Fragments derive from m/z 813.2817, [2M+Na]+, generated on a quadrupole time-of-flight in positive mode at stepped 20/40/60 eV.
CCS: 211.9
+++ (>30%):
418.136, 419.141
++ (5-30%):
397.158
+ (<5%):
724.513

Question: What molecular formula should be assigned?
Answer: C21H21N3O5
Question: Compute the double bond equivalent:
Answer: 13
